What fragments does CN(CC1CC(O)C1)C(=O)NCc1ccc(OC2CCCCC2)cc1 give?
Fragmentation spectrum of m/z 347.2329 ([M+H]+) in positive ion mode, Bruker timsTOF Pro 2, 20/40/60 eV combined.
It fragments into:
strong (>30%): 142.0868 [C7H12NO2+] 107.0496 [C7H7O+]
medium (5-30%): 347.2335 [C20H31N2O3+] 189.1279 [C13H17O+] 171.1132 [C8H15N2O2+] 116.1074 [C6H14NO+] 88.0394 77.0389 [C6H5+]
weak (<5%): 98.0967 [C6H12N+] 85.0653 [C5H9O+] 79.0546 [C6H7+] 67.0548 [C5H7+]
